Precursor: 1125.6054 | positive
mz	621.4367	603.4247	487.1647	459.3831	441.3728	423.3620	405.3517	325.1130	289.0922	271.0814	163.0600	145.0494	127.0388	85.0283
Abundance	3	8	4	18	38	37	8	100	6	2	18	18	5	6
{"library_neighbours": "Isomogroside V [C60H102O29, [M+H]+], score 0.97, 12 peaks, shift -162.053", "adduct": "[M+H]+", "neutral_mass": "1124.5979", "formula": "C54H92O24", "precursor_ion": "C54H93O24+", "fragments": "621.4367 C36H61O8+; 603.4247 C36H59O7+; 487.1647 C18H31O15+; 163.0600 C6H11O5+; 145.0494 C6H9O4+; 127.0388 C6H7O3+; 85.0283 C4H5O2+", "class": "Lipids and lipid-like molecules > Steroids and steroid derivatives", "name": "Siamenoside I", "smiles": "CC(CCC(OC1OC(COC2OC(CO)C(O)C(O)C2O)C(O)C(O)C1OC1OC(CO)C(O)C(O)C1O)C(C)(C)O)C1CCC2(C)C3CC=C4C(CCC(OC5OC(CO)C(O)C(O)C5O)C4(C)C)C3(C)C(O)CC12C", "instrument": "Orbitrap ID-X", "collision_energy": "NCE 15"}
